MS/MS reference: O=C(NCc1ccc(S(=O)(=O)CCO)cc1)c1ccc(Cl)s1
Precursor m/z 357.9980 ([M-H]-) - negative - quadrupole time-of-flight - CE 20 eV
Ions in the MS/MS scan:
(116.957 | 13) C4H2ClS-
(159.963 | 9) C5H3ClNOS-
(182.029 | 8) C8H8NO2S-
(185.027 | 2) C8H9O3S-
(210.023 | 59) C9H8NO3S-
(240.034 | 35) C10H10NO4S-
(292.012 | 3) C13H10NO3S2-
(327.988 | 100) C13H11ClNO3S2-
(357.998 | 12) C14H13ClNO4S2-
Collision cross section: 182.4
